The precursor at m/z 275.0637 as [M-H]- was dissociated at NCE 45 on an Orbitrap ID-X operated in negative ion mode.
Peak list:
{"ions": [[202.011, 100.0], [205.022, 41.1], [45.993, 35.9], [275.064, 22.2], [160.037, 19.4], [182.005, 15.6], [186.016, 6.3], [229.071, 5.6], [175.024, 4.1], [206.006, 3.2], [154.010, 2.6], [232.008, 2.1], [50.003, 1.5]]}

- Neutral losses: NO2 (a nitro radical) to 229.071
- Formula: C11H11F3N2O3
- Identify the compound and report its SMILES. CC(C)C(=O)Nc1ccc([N+](=O)[O-])c(C(F)(F)F)c1
- Compound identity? flutamide
